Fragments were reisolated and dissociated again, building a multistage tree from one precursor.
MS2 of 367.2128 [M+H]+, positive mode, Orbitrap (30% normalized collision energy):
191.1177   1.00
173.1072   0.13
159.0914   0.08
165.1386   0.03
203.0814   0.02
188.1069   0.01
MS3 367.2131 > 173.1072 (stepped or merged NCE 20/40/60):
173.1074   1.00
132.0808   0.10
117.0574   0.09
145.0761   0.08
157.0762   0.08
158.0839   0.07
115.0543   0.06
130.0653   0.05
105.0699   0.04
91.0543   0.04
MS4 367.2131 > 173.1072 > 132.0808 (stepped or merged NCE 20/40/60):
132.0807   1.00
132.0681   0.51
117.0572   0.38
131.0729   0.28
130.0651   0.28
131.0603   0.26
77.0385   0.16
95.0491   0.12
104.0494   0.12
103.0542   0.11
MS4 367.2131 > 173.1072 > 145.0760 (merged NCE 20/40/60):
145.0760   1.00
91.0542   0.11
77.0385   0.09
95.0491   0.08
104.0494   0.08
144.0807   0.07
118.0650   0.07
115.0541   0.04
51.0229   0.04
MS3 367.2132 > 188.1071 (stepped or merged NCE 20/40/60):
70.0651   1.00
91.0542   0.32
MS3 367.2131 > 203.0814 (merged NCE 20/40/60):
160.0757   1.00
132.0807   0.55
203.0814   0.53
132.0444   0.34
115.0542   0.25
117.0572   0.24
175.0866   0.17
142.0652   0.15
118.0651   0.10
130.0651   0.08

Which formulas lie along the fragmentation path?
C21H27N4O2+ -(C10H14N2O2)-> C11H13N2+ -(C2H3N)-> C9H10N+
C21H27N4O2+ -(C10H14N2O2)-> C11H13N2+ -(C2H4)-> C9H9N2+
C21H27N4O2+ -(C10H16N2)-> C11H11N2O2+
Anyone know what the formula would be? C21H26N4O2. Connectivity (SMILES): c1cccc2c1NC(=O)C2CCNC(=O)c1cn(C)nc1C1CCCCC1.
